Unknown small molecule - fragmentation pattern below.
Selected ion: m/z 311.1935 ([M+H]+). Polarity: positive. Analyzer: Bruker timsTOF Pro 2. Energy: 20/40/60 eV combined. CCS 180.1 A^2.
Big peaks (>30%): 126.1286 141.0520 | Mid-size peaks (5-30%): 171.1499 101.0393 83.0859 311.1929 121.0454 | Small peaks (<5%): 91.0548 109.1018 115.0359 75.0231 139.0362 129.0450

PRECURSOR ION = C17H25F2N2O+
FORMULA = C17H24F2N2O
RDBE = 6
GROUPS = amide, primary amine, benzene ring, aryl fluoride
SMILES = CC(NC(=O)C(N)CC1CCCCC1)c1ccc(F)c(F)c1
